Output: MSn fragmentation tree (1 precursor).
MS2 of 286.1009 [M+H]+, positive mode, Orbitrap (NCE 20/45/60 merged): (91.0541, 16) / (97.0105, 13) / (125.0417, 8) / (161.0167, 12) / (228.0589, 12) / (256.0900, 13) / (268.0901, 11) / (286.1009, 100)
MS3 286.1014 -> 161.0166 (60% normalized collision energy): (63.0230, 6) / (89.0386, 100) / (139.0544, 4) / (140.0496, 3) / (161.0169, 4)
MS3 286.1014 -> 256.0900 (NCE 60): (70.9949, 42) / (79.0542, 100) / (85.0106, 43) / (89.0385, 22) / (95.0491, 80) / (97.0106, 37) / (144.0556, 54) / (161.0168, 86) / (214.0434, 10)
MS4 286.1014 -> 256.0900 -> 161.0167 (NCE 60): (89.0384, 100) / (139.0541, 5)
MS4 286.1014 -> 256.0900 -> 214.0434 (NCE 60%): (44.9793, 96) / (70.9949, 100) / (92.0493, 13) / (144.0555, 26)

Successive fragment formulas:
C15H16N3OS+ -(CH2O)-> C14H14N3S+ -(C3H6)-> C11H8N3S+
- Give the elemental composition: C15H15N3OS
- Propose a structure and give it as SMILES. c1ccc2c(-c3nc(C4CCOCC4)cs3)n[nH]c2c1
